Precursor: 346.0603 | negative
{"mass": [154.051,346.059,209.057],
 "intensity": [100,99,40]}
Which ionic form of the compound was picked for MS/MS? [M-H]-. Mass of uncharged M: 347.0673. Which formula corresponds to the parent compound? C16H14ClN3O4. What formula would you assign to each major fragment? 154.051 C7H8NO3-. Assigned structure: O=C1OC2(CCCC2)C(=O)N1Cc1nc(-c2ccc(Cl)cc2)no1. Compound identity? 3-{[3-(4-chlorophenyl)-1,2,4-oxadiazol-5-yl]methyl}-1-oxa-3-azaspiro[4.4]nonane-2,4-dione. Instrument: Bruker timsTOF Pro 2. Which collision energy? 20 eV. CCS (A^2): 182.7.
